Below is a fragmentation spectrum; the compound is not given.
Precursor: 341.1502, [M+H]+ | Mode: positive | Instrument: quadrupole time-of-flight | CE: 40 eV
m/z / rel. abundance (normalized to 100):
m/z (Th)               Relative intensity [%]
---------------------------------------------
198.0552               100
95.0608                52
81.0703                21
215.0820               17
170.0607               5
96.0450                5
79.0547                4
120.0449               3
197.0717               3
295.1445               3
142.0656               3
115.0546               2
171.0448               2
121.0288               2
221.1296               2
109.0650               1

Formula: C19H20N2O4
Rdbe: 11
Smiles: O=C(NC1CCC(C(=O)O)CC1)c1ccccc1Oc1cccnc1
